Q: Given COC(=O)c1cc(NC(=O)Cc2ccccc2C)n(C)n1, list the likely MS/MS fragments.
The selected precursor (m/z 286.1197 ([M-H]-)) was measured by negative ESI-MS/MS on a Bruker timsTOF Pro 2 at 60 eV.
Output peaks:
154.0660 0.37 / 139.0383 0.40 / 131.0490 0.31 / 125.0284 0.07 / 110.0244 0.68 / 105.0699 1.00 / 98.0253 0.07 / 93.0337 0.11 / 82.0295 0.09
CCS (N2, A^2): 173.7
